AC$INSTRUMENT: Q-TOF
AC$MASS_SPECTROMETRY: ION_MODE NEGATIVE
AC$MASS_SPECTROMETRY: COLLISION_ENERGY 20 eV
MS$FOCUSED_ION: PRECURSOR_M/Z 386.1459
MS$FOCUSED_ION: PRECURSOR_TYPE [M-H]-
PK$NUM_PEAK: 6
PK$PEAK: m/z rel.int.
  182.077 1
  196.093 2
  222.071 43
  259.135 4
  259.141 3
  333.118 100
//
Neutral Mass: 387.1529
Formula: C19H22FN5OS
Smiles: N#CCCN(C(=O)CSc1nnc(CC2CCCC2)[nH]1)c1ccc(F)cc1
